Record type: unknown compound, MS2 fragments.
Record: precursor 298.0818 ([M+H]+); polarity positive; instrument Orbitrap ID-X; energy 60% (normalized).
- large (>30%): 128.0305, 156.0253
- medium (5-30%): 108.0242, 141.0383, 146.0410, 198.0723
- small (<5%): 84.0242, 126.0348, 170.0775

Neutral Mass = 297.0747
Fragments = 198.0723 C10H10F2NO+, 156.0253 C7H4F2NO+, 141.0383 C7H5F2N+, 128.0305 C6H4F2N+, 108.0242 C6H3FN+
Formula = C13H13F2N3OS
Rdbe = 8
Smiles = CCCNc1c(F)cc(C(=O)Nc2nccs2)cc1F
